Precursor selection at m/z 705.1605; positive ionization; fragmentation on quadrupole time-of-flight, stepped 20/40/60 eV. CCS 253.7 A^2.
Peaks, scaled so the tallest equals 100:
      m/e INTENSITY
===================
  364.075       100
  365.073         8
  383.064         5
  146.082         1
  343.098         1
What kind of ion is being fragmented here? [2M+Na]+
Theoretical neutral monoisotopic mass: 341.0846
Give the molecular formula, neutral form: C14H16FN3O4S
